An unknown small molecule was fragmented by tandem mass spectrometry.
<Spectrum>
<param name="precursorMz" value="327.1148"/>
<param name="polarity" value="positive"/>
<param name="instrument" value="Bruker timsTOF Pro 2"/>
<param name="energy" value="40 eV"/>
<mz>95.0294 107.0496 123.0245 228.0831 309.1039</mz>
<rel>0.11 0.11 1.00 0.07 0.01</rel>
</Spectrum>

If [M+H]+ is correct, the neutral compound is 327.1148 - 1.0073 = 326.1075 Da.
A 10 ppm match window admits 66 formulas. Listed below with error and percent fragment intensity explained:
C15H16F2N2O4 -0.9 ppm, 100%
C18H15FN2O3 +2.6 ppm, 100%
C8H13F3N8O3 +3.8 ppm, 100%
Both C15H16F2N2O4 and C18H15FN2O3 rationalize the MS/MS pattern to the same extent, and the correct formula is C18H15FN2O3 (+2.6 ppm, RDBE 12).
Going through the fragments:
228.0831 C14H11FNO+, loss of C4H5NO2
123.0245 C7H4FO+, loss of C11H12N2O2
107.0496 C7H7O+, loss of C11H9FN2O2
95.0294 C6H4F+, loss of C12H12N2O3
Bond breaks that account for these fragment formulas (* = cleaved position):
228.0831 *Cc1ccc(NC(=O)c2cccc(F)c2)cc1
123.0245 *C(=O)c1cccc(F)c1
107.0496 *C(=O)c1cccc(*)c1
95.0294 *c1cccc(F)c1
ID: O=C1CC(Cc2ccc(NC(=O)c3cccc(F)c3)cc2)C(=O)N1  FORMULA: C18H15FN2O3
